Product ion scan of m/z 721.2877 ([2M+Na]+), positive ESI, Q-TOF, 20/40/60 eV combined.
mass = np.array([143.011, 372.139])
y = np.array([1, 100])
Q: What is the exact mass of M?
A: 349.1489
Q: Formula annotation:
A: C19H21F2NO3
Q: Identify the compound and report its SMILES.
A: CC(CO)(CNC(=O)c1ccccc1OC(F)F)Cc1ccccc1
